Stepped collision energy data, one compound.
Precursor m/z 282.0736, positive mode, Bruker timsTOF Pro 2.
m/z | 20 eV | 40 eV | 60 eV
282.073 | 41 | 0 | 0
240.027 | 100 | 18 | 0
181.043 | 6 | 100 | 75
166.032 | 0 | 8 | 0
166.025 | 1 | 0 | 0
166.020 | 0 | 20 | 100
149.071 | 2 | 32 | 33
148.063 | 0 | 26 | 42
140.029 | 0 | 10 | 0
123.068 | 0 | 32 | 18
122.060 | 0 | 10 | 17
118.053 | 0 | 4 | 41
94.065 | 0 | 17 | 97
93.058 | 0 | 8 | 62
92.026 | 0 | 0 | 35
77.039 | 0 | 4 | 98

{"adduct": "[M+H]+", "formula": "C12H15N3OS2", "smiles": "COc1cccc(Nc2nnc(SC(C)C)s2)c1"}
